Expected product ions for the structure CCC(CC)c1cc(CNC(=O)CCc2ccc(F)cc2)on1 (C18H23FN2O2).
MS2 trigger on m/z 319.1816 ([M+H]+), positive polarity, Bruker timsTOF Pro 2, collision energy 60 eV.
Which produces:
77.0394 : 10
82.0298 : 9
83.0301 : 11
96.0451 : 4
103.0549 : 32
109.0454 : 100
110.0605 : 2
123.0617 : 17
